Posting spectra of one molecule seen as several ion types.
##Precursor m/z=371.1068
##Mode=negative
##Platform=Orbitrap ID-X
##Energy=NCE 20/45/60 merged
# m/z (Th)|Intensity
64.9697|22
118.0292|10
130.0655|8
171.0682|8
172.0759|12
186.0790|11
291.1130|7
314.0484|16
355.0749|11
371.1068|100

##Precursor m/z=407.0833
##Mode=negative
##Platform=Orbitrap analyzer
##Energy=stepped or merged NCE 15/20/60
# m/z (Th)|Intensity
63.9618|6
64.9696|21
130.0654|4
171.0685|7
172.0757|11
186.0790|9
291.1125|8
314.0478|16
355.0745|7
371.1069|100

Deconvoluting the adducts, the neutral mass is 372.1141 from 371.1068 as [M-H]-; 372.1139 from 407.0833 as [M+Cl]-.
1. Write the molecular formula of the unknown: C19H20N2O4S
2. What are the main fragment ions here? from the [M+Cl]- precursor, 371.1069 C19H19N2O4S-, 355.0745 C18H15N2O4S-, 172.0757 C11H10NO-, 64.9696 HO2S-, 63.9618 O2S-
3. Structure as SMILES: COc1ccc(CNS(=O)(=O)c2ccc(-c3c(C)noc3C)cc2)cc1
4. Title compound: 4-(3,5-DIMETHYL-1,2-OXAZOL-4-YL)-N-[(4-METHOXYPHENYL)METHYL]BENZENE-1-SULFONAMIDE
